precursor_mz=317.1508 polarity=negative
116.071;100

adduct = [M-H]-
candidate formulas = C17H22N2O4 (+0.4 ppm), C15H24F2N2OS (+1.1 ppm), C12H22F4N2O3 (+4.5 ppm), C16H27ClO4 (-5.4 ppm); 34 CHNOPSFCl formulas within 10 ppm
formula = C17H22N2O4
smiles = c1cc(C)ccc1N1CCC(C(=O)N(CC)CCC(=O)O)C1=O
instrument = Bruker timsTOF Pro 2
collision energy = stepped 20/40/60 eV
ccs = 192.3
